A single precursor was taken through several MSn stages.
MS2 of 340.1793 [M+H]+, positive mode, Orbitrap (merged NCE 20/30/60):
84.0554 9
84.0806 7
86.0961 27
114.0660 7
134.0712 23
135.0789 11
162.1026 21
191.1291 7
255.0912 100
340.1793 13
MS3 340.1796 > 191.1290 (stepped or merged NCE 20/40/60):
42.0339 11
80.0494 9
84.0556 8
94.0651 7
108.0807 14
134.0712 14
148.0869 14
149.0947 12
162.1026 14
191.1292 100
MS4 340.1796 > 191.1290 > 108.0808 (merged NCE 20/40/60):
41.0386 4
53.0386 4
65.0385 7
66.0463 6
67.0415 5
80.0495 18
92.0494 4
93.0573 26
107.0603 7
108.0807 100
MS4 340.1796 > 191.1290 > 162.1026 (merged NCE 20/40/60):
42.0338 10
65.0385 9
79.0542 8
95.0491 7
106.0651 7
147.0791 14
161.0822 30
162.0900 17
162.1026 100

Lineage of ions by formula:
C15H26N5O2S+ -(C5H11NO2S)-> C10H15N4+ -(C3H5N3)-> C7H10N+
C15H26N5O2S+ -(C5H11NO2S)-> C10H15N4+ -(CH3N)-> C9H12N3+
Q: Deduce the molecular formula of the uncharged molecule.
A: C15H25N5O2S
Q: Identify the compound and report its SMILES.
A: Cc1nc(C2CN(S(=O)(=O)N3CCCCC3)CC2C2CC2)n[nH]1
